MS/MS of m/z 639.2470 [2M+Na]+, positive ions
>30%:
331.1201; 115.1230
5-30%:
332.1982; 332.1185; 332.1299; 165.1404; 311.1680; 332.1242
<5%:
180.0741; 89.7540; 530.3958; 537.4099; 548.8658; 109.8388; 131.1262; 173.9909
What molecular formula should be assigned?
C16H21ClN2O2
For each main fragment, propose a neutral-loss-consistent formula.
165.1404 C10H17N2+; 115.1230 C6H15N2+
What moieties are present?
amide; secondary amine; benzene ring; pyrrolidine; aryl chloride
Structure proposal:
CNCC1CCN(C(=O)C2COc3ccc(Cl)cc3C2)C1
What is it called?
{[1-(6-chloro-3,4-dihydro-2H-1-benzopyran-3-carbonyl)pyrrolidin-3-yl]methyl}(methyl)amine
Instrument:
Bruker timsTOF Pro 2
Collision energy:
60 eV
Collision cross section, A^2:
245.3
